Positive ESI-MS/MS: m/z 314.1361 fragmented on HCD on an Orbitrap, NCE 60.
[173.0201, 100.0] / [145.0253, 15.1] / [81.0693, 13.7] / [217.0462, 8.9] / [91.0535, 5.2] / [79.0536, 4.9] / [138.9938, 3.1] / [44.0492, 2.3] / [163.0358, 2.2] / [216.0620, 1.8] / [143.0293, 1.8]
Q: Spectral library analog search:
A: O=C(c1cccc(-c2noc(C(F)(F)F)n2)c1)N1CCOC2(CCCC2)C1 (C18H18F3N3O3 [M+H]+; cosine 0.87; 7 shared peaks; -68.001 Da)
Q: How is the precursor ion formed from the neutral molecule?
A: [M+H]+
Q: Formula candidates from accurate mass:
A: C16H18F3NO2 (-0.4 ppm), C11H19ClF3N5 (+2.3 ppm), C13H28ClNOS2 (-4.0 ppm), C13H19N3O6 (+4.6 ppm); 21 CHNOPSFCl formulas within 5 ppm
Q: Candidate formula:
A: C16H18F3NO2
Q: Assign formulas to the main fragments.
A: 145.0253 C7H4F3+, 81.0693 C6H9+, 79.0536 C6H7+
Q: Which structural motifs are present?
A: amide, benzene ring, morpholine, trifluoromethyl
Q: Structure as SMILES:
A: O=C(c1ccc(C(F)(F)F)cc1)N1CCOC2CCCCC21
